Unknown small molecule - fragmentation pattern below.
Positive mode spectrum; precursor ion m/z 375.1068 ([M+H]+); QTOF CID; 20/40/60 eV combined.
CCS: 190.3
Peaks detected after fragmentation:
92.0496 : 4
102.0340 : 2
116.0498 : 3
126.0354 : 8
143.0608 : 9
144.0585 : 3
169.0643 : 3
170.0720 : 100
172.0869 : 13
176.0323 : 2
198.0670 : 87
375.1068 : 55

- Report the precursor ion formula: C18H14F3N4O2+
- m/z 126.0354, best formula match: C6H5FNO+
- Proposed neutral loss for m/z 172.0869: C8H4F3NO2
- Which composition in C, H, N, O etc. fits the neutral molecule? C18H13F3N4O2
- Annotated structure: O=C(Nc1ccc(OC(F)F)c(F)c1)c1cccc(Nc2ncccn2)c1
- Compound: N-[4-(difluoromethoxy)-3-fluorophenyl]-3-[(pyrimidin-2-yl)amino]benzamide
